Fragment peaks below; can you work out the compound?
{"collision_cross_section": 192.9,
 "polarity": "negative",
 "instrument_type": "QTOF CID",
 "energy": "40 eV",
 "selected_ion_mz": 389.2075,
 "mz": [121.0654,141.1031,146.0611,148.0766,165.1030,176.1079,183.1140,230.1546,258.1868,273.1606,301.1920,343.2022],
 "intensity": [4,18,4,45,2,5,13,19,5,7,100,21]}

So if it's [M+HCOO]-, the molecule itself is 389.2075 - 44.9982 = 344.2093 Da.
Considering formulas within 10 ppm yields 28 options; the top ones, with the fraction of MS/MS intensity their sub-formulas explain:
C20H28N2O3 -2.0 ppm, 100%
C16H24N8O +5.8 ppm, 100%
C18H25FN6 -9.2 ppm, 100%
Tie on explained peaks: C20H28N2O3 vs C16H24N8O. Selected C20H28N2O3 at -2.0 ppm, RDBE 8.
The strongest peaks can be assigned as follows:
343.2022 C20H27N2O3-, loss of formic acid from the adduct (CH2O2)
301.1920 C18H25N2O2-, loss of C3H4O3
273.1606 C16H21N2O2-, loss of C5H8O3
258.1868 C17H24NO-, loss of C4H5NO4
230.1546 C15H20NO-, loss of C6H9NO4
183.1140 C9H15N2O2-, loss of C12H14O3
176.1079 C11H14NO-, loss of C10H15NO4
148.0766 C9H10NO-, loss of C12H19NO4
141.1031 C7H13N2O-, loss of C14H16O4
Cleaved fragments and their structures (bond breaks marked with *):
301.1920 *NC1(C(=O)NC2CCOc3c(CC)cccc32)CCCCC1
273.1606 *NC1(C(=O)NC2CCOc3c(*)cccc32)CCCCC1
183.1140 *NC(=O)C1(NC(C)=O)CCCCC1
176.1079 *NC1CCOc2c(CC)cccc21
Structure: CCc1cccc2c1OCCC2NC(=O)C1(NC(C)=O)CCCCC1 (C20H28N2O3).
